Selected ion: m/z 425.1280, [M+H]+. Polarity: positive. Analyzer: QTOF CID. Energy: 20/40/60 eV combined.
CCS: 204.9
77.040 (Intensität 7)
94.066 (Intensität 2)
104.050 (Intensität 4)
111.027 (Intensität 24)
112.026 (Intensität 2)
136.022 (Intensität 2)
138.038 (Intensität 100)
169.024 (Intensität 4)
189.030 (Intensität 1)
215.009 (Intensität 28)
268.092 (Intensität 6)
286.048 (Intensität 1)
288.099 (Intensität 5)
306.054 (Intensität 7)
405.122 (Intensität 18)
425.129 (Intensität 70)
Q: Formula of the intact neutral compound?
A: C19H22F2N4OS2
Q: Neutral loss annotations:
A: FH (hydrogen fluoride) to 405.122
Q: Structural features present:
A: amide, thiophene, pyrazole, thiazole
Q: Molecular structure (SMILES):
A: s1cnc2c1CC(N(CCCC)C(=O)c1cc3c(C(F)F)nn(C)c3s1)CC2
